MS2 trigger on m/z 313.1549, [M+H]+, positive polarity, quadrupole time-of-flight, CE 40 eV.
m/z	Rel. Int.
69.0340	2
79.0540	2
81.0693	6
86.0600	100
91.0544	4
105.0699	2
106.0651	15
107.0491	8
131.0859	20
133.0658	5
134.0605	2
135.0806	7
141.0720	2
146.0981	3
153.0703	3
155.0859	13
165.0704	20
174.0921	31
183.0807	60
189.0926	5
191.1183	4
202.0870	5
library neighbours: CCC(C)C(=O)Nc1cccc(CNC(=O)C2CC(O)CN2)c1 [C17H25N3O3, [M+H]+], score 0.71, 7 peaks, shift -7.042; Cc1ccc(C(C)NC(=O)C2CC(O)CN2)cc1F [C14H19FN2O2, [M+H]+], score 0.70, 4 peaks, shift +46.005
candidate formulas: C10H22ClFN6O2 (-0.2 ppm), C18H20N2O3 (+0.7 ppm), C18H23ClF2 (+6.4 ppm), C11H25N2O6P (+8.3 ppm); 38 CHNOPSFCl formulas within 10 ppm
formula: C18H20N2O3
precursor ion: C18H21N2O3+
fragments: 183.0807 C13H11O+, 174.0921 C11H12NO+, 165.0704 C13H9+, 106.0651 C7H8N+, 86.0600 C4H8NO+
smiles: NC(=O)CCCNC(=O)C(Oc1ccccc1)c1ccccc1
